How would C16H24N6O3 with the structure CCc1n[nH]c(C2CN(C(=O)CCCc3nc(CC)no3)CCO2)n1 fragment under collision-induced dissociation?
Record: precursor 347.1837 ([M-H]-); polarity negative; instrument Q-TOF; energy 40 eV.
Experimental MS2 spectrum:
182.1093:5 181.1100:100 151.0991:20 135.0671:3 122.0727:4 110.0716:8 109.0632:5
